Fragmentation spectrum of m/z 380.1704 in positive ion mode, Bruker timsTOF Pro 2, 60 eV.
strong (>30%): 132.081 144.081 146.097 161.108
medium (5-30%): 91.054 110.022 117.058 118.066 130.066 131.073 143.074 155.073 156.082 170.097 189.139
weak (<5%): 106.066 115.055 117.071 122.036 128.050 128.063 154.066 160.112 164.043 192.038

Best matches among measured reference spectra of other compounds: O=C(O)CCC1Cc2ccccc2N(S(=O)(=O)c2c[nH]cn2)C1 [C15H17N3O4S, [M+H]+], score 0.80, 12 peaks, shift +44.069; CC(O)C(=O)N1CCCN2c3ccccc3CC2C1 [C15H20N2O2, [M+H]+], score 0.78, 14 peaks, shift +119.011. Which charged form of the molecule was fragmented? [M+H]+. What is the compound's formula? C18H20F3N5O. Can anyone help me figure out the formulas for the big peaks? 192.038 C6H5F3N3O+, 189.139 C12H17N2+, 170.097 C12H12N+, 132.081 C9H10N+, 91.054 C7H7+. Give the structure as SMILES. O=C(Nc1cnn(CC(F)(F)F)c1)N1CCCN2c3ccccc3CC2C1.
